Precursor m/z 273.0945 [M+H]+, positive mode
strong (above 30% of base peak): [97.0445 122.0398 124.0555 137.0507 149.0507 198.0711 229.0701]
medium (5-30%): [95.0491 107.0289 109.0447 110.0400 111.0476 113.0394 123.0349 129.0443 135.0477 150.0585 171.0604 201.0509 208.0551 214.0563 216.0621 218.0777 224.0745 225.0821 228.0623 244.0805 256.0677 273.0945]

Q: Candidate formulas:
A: C14H10F2N4 (-0.5 ppm), C8H12N6O5 (+1.1 ppm), C8H20N2O4S2 (+2.8 ppm), C11H11F3N4O (-4.7 ppm); 16 CHNOPSFCl formulas within 5 ppm
Q: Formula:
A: C14H10F2N4
Q: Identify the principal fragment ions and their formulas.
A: 256.0677 C14H8F2N3+; 109.0447 C7H6F+; 97.0445 C6H6F+
Q: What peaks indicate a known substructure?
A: 109.0447 = fluorobenzyl
Q: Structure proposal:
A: Nc1c(-c2ccc(F)cc2)nnn1-c1ccccc1F
Q: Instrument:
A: Orbitrap ID-X
Q: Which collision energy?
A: NCE 45
